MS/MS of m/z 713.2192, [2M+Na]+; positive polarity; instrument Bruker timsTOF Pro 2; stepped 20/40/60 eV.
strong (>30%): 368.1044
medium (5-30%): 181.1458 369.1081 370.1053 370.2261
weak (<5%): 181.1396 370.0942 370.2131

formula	C17H19N3O3S
